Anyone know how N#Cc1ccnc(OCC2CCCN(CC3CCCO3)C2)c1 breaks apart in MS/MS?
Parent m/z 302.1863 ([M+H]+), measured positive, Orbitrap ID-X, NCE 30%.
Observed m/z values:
MZ = [85.065, 98.096, 123.055, 128.107, 138.127, 182.154, 218.129, 302.186]
intensity = [6, 5, 6, 27, 2, 100, 3, 34]
